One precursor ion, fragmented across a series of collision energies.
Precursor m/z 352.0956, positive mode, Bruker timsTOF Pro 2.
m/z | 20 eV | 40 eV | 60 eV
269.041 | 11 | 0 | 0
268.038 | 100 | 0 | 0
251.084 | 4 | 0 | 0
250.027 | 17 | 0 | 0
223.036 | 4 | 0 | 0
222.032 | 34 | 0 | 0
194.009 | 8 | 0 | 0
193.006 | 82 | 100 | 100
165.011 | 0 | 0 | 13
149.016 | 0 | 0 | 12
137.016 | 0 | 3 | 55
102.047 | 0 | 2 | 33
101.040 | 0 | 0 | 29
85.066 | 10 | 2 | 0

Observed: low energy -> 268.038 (C12H11ClNO4+) base peak; high energy -> 193.006 (C10H6ClO2+) base peak.
1. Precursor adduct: [M+H]+
2. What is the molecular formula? C17H18ClNO5
3. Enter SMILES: Cc1c(C(=O)N(CC(=O)O)C2CCOCC2)oc2c(Cl)cccc12
